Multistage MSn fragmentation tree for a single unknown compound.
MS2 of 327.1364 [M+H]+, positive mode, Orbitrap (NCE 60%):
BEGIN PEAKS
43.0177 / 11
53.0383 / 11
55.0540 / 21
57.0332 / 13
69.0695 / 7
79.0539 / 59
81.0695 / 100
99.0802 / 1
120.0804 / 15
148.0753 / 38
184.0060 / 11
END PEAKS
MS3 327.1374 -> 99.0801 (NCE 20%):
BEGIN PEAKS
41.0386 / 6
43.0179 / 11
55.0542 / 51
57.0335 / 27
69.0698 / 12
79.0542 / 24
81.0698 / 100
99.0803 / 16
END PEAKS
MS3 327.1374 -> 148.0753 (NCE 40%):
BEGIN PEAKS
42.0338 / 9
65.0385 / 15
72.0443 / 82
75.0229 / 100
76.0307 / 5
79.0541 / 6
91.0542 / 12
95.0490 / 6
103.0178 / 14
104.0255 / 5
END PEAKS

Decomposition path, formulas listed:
C15H23N2O4S+ -(C9H12N2O3S)-> C6H11O+
C15H23N2O4S+ -(C6H13NO3S)-> C9H10NO+
Question: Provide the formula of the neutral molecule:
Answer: C15H22N2O4S
Question: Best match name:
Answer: N,N-dimethyl-3-[(oxepan-4-yl)sulfamoyl]benzamide
Question: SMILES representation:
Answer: CN(C)C(=O)c1cccc(S(=O)(=O)NC2CCCOCC2)c1
